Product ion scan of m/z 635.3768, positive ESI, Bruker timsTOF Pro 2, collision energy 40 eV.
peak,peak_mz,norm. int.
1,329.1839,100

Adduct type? [2M+Na]+. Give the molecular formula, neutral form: C17H26N2O3. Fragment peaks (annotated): 329.1839 C17H26N2NaO3+. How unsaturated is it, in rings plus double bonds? 6.
